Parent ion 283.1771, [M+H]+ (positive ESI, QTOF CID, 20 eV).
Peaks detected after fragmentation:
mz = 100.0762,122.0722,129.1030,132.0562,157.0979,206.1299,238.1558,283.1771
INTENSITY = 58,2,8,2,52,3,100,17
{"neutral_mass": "282.1692", "precursor_ion": "C13H23N4O3+", "fragments": "238.1558 C12H20N3O2+; 157.0979 C7H13N2O2+; 100.0762 C5H10NO+", "neutral_losses": "CH3NO (formamide (or NH3 + CO)) to 238.1558", "formula": "C13H22N4O3", "rdbe": "5", "groups": "amide, methoxy, tertiary amine, pyrrolidine", "smiles": "COC1CC(C(N)=O)N(Cc2noc(C(C)(C)C)n2)C1", "name": "(2S,4S)-1-[(5-tert-butyl-1,2,4-oxadiazol-3-yl)methyl]-4-methoxypyrrolidine-2-carboxamide"}
